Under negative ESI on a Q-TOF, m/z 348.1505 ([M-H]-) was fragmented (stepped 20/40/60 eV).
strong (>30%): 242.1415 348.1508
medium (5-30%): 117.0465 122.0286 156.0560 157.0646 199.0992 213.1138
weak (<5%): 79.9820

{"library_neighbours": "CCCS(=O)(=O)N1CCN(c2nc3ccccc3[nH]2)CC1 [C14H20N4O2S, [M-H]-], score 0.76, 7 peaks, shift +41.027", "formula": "C16H23N5O2S", "name": "2-{[4-(propane-1-sulfonyl)piperazin-1-yl]methyl}quinazolin-4-amine", "smiles": "CCCS(=O)(=O)N1CCN(Cc2nc(N)c3ccccc3n2)CC1"}
